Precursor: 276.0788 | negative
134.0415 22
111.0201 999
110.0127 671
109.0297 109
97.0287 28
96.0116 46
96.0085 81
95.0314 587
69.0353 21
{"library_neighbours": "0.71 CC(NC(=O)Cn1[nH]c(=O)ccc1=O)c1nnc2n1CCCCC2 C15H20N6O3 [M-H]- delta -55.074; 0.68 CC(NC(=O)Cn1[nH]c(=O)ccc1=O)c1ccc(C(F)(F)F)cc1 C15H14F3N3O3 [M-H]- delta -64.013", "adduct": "[M-H]-", "neutral_mass": "277.0863", "formula": "C13H12FN3O3", "rdbe": "9", "smiles": "O=C(Cn1[nH]c(=O)ccc1=O)NCc1cccc(F)c1", "instrument": "Bruker timsTOF Pro 2", "collision_energy": "40 eV", "ccs": "163.8"}
